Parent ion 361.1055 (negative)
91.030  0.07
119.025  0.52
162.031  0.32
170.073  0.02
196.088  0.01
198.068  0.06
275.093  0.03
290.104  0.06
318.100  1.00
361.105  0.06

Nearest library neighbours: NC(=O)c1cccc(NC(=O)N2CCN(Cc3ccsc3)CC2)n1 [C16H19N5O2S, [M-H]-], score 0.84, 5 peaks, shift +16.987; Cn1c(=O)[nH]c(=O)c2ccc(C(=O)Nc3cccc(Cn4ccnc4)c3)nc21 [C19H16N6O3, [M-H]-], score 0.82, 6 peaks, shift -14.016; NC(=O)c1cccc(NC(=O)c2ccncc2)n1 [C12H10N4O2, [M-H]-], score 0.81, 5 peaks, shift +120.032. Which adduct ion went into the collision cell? [M-H]-. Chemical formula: C18H14N6O3. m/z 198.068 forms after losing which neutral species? C7H5N3O2. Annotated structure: Cn1ccnc1-c1cccc(NC(=O)c2cnc3[nH]c(=O)[nH]c(=O)c3c2)c1. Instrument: Bruker timsTOF Pro 2. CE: 40 eV. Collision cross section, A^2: 192.9.
